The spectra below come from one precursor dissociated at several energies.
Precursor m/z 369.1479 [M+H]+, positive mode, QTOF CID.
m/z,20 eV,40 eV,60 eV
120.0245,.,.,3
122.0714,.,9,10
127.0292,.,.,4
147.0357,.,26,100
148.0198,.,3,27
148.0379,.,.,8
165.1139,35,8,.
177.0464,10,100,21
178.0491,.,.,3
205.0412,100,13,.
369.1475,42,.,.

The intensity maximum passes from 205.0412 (C10H6FN2O2+) at low energy to 147.0357 (C8H4FN2+) at high energy.
{"fragments": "205.0412 C10H6FN2O2+; 177.0464 C9H6FN2O+; 165.1139 C8H13N4+; 148.0198 C8H3FNO+; 147.0357 C8H4FN2+", "formula": "C18H17FN6O2", "smiles": "O=C(Cn1cnc2cccc(F)c2c1=O)N1CCN(c2ncccn2)CC1"}
